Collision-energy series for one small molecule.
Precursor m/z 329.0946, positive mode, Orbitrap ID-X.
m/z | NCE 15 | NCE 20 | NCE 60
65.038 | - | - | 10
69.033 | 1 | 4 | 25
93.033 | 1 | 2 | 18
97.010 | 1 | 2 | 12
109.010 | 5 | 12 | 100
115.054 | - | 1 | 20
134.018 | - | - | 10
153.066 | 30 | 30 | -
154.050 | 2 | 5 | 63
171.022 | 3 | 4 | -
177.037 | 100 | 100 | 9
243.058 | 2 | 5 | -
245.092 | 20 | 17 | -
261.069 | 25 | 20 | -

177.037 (C10H9OS+) is most intense at low collision energy but is overtaken by 109.010 (C6H5S+) at high collision energy.
1. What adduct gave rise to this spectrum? [M+H]+
2. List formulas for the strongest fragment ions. 261.069 C13H13N2O2S+, 245.092 C13H13N2O3+, 177.037 C10H9OS+, 153.066 C7H9N2O2+, 109.010 C6H5S+, 97.010 C5H5S+, 93.033 C6H5O+, 69.033 C4H5O+
3. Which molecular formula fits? C17H16N2O3S
4. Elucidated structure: O=C(NCC(c1ccco1)c1cccs1)c1cc(C2CC2)on1
